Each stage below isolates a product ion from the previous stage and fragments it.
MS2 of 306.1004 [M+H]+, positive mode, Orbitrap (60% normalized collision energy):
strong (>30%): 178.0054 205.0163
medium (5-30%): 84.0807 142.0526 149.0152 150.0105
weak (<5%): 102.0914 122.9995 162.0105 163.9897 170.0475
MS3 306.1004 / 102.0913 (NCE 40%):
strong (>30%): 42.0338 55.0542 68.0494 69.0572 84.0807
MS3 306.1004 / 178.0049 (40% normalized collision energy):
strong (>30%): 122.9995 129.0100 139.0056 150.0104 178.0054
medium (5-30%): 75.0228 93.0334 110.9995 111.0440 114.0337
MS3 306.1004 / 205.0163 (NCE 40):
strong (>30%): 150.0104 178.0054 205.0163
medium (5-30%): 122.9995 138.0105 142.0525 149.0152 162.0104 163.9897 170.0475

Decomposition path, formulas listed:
C15H17ClN3O2+, minus C10H5ClN2O gives C5H12NO+
C15H17ClN3O2+, minus C5H11NO gives C10H6ClN2O+
Formula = C15H16ClN3O2
Smiles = CCC1(O)CN(C(=O)c2cn[nH]c2-c2ccccc2Cl)C1
